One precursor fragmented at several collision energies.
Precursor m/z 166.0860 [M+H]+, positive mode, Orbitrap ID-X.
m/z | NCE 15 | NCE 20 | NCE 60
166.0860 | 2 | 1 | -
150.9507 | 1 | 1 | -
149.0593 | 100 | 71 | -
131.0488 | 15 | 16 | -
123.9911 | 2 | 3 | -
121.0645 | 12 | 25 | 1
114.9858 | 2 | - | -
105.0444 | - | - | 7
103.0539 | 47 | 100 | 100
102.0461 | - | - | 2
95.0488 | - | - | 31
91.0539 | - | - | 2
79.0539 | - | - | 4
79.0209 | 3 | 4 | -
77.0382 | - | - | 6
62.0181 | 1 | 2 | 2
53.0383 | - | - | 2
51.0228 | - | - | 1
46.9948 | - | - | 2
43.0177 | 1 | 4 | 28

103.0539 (C8H7+) becomes the base peak at high energy, while 149.0593 (C9H9O2+) holds that role at low energy.
What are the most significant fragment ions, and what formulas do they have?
149.0593 C9H9O2+, 131.0488 C9H7O+, 121.0645 C8H9O+, 103.0539 C8H7+, 43.0177 C2H3O+
Neutral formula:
C9H11NO2
What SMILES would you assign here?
CC(N)(C(=O)O)c1ccccc1
